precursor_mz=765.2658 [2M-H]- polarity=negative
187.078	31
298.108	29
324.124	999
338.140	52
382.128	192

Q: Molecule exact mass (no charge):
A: 383.1369
Q: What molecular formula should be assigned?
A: C21H21NO6
Q: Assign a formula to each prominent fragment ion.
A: 382.128 C21H20NO6-, 338.140 C20H20NO4-, 324.124 C19H18NO4-, 187.078 C12H11O2-
Q: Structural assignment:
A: O=C(O)COc1cccc(C(=O)N2CCCC2c2cccc3c2OCCO3)c1
Q: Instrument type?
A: Bruker timsTOF Pro 2
Q: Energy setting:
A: 60 eV
Q: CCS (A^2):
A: 272.4
